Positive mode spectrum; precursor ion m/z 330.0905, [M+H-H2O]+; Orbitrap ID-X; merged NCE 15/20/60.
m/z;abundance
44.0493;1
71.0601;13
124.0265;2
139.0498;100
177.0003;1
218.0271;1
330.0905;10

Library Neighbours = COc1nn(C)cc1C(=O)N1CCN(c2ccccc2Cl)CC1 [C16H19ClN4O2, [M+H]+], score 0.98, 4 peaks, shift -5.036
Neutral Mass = 347.0940
Formula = C16H17N3O4S
Precursor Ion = C16H16N3O3S+
Smiles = COc1nn(C)cc1C(=O)NCC(O)c1ccc(-c2ccco2)s1
